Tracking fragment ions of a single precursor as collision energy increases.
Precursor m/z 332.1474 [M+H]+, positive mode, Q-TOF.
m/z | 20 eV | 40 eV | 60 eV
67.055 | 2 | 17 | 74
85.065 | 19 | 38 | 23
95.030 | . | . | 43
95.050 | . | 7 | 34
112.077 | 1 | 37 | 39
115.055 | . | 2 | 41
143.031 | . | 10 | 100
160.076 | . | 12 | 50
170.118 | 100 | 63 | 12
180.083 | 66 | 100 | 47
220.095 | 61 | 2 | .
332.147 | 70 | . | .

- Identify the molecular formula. C16H20F3NO3
- Resolved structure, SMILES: CC(COc1ccccc1C(F)(F)F)NC(=O)C1CCOCC1
